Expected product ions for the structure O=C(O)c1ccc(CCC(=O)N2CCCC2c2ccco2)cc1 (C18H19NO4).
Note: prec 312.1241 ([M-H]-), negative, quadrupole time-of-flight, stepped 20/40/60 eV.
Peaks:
mz | rel. int. [%] | Ion
---: | ---: | ---:
107.051 | 5 | C7H7O-
108.047 | 5 | C6H6NO-
119.051 | 3 | C8H7O-
136.077 | 65 | C8H10NO-
148.077 | 6 | C9H10NO-
200.070 | 4 | C12H10NO2-
228.103 | 21 | C14H14NO2-
268.134 | 16 | C17H18NO2-
312.125 | 100 | C18H18NO4-
CCS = 180.2
